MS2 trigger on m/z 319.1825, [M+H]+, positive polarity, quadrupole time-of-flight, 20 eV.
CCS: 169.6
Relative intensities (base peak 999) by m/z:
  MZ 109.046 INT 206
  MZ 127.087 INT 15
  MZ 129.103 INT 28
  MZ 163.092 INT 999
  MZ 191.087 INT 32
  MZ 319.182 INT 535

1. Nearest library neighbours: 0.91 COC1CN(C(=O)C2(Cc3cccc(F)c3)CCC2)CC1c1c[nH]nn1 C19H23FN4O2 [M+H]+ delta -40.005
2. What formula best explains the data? C18H23FN2O2
3. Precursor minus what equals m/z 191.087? C6H12N2O
4. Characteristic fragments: 109.046 = fluorobenzyl
5. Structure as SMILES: CC1CN(C(=O)C2(Cc3cccc(F)c3)CCC2)CC1C(N)=O
6. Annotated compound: (3S,4S)-1-{1-[(3-fluorophenyl)methyl]cyclobutanecarbonyl}-4-methylpyrrolidine-3-carboxamide
